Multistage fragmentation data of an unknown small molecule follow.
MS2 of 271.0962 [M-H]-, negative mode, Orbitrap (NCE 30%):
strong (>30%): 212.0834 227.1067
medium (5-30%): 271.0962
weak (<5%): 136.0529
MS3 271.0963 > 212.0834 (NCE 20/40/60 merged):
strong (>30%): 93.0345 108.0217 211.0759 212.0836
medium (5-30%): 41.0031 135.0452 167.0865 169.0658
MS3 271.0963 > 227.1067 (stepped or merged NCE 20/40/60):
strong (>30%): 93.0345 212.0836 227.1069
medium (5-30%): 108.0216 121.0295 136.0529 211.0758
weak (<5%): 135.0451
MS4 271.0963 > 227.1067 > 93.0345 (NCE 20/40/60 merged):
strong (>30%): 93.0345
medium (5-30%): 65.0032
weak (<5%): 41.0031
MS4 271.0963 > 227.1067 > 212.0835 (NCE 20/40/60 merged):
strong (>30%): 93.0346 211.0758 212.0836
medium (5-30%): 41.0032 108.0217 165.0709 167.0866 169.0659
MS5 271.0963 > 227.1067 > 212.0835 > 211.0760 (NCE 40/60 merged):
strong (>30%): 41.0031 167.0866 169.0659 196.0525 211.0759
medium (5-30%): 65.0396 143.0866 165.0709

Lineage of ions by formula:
C16H15O4- -(C2H3O2)-> C14H12O2-
C16H15O4- -(CO2)-> C15H15O2- -(C9H10O)-> C6H5O-
C16H15O4- -(CO2)-> C15H15O2- -(CH3)-> C14H12O2- -(H)-> C14H11O2-
1. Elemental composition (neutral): C16H16O4
2. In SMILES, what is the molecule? COc1cc(O)c(C(=O)O)c(CCc2ccccc2)c1
